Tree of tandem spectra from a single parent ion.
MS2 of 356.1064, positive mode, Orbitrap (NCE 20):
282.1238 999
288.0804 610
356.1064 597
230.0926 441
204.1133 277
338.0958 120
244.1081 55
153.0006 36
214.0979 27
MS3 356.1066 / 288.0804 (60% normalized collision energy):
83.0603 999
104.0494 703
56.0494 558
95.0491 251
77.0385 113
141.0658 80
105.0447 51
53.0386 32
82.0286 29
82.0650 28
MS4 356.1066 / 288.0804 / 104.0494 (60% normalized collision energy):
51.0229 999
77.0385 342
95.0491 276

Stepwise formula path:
C18H18N3O3S+, minus C4H4O gives C14H14N3O2S+
Q: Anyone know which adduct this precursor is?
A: [M+H]+
Q: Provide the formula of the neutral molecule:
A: C18H17N3O3S
Q: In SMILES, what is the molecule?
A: Cc1c(N2C(=O)CSC2c2ccco2)c(=O)n(-c2ccccc2)n1C
Q: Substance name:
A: 3-(1,5-dimethyl-3-oxo-2-phenyl-2,3-dihydro-1H-pyrazol-4-yl)-2-(2-furyl)-1,3-thiazolidin-4-one
